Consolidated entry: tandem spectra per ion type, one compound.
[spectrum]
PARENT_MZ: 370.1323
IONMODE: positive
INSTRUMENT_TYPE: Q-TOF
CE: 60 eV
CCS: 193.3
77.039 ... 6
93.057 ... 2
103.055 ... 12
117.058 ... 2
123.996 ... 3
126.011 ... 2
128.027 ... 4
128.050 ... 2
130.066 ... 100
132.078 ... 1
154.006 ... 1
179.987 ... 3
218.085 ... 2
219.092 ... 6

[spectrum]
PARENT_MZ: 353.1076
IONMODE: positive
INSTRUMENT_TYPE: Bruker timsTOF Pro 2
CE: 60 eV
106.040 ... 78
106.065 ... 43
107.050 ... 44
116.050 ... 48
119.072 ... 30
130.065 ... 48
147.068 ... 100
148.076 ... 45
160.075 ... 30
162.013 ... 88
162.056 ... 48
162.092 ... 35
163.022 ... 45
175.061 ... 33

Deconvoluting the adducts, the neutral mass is 352.0985 from 370.1323 as [M+NH4]+; 352.1003 from 353.1076 as [M+H]+.
What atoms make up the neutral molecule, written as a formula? C18H16N4O2S
Identify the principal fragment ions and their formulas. from the [M+NH4]+ precursor, 130.066 C9H8N+, 103.055 C8H7+, 77.039 C6H5+
Assigned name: 8-methoxy-1-[2-(pyrimidin-2-yl)-1,3-thiazole-5-carbonyl]-1,2,3,4-tetrahydroquinoline
Proposed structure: n1cc(C(=O)N2CCCc3cccc(OC)c32)sc1-c1ncccn1
